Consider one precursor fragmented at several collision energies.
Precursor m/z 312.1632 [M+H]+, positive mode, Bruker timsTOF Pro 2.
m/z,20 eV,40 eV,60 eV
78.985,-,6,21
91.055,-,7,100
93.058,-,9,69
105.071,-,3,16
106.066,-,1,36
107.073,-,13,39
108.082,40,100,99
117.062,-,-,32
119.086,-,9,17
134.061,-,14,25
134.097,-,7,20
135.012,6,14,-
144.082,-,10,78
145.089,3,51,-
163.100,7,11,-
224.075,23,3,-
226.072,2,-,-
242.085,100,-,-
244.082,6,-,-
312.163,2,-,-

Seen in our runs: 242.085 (C11H16NO3S+) tops the low-energy scan, 91.055 (C7H7+) tops the high-energy scan.
FRAGMENTS: 242.085 C11H16NO3S+; 224.075 C11H14NO2S+; 163.100 C10H13NO+; 145.089 C10H11N+; 144.082 C10H10N+; 135.012 C4H7O3S+; 134.097 C9H12N+; 134.061 C8H8NO+
FORMULA: C16H25NO3S
SMILES: CCC(CC)N(C(=O)C(C)S(C)(=O)=O)c1cccc(C)c1
